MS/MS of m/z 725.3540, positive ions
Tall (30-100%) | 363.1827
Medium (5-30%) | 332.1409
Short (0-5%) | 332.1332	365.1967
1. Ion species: [2M+H]+
2. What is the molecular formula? C21H22N4O2
3. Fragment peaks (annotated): 363.1827 C21H23N4O2+; 332.1409 C20H18N3O2+
4. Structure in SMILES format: Cc1c(NC(=O)Cn2c(C3CC3)nc3ccccc32)cccc1C(=O)NC
5. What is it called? 3-[2-(2-cyclopropyl-1H-1,3-benzodiazol-1-yl)acetamido]-N,2-dimethylbenzamide
6. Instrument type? Bruker timsTOF Pro 2
7. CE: stepped 20/40/60 eV
8. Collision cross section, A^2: 265.5
